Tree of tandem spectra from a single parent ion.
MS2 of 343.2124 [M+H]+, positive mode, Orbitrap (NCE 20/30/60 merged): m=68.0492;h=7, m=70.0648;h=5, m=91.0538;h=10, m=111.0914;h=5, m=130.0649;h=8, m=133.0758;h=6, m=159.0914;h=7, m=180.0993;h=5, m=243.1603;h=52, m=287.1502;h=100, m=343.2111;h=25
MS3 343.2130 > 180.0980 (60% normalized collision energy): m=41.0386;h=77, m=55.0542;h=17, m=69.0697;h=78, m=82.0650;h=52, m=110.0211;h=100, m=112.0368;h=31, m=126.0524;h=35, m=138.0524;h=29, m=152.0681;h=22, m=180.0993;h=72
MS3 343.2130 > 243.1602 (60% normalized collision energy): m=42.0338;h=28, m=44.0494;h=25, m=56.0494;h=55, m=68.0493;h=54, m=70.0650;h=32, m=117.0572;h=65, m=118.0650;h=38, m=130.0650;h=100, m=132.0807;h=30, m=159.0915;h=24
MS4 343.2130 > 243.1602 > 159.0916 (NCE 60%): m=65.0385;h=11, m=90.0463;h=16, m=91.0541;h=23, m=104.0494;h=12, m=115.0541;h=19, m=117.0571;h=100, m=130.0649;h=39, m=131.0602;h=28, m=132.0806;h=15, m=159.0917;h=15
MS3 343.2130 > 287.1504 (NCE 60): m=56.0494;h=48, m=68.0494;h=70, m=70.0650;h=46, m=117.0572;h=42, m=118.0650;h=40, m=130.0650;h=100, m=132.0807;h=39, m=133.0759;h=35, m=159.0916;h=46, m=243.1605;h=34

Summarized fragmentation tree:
C19H27N4O2+ -(C5H8O2)-> C14H19N4+ -(C4H8N2)-> C10H11N2+
C19H27N4O2+ -(C4H8)-> C15H19N4O2+
1. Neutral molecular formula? C19H26N4O2
2. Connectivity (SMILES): CC(C)(C)OC(=O)N1CCN(c2cc(C)nn2-c2ccccc2)CC1
